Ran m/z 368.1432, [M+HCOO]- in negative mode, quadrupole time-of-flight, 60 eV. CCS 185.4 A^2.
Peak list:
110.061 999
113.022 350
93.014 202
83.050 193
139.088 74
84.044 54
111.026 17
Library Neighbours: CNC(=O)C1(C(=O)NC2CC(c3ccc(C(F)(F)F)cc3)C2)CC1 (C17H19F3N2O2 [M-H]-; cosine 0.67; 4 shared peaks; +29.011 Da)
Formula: C16H19F2N3O2
Precursor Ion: C17H20F2N3O4-
Fragments: 113.022 C6H3F2-, 110.061 C6H8NO-, 93.014 C6H2F-, 84.044 C4H6NO-, 83.050 C5H7O-
Smiles: CC(NC(=O)N1CC(NC(=O)C2CC2)C1)c1cccc(F)c1F
